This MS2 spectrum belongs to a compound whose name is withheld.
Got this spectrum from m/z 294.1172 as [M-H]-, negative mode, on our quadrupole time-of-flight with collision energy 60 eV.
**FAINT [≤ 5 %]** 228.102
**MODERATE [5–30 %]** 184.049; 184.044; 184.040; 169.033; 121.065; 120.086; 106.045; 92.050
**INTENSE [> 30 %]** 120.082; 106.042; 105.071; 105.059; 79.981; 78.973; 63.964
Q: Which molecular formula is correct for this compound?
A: C15H21NO3S
Q: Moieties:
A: sulfonamide, benzene ring
Q: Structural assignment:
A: CCc1cccc(S(=O)(=O)NC2CC23CCOCC3)c1
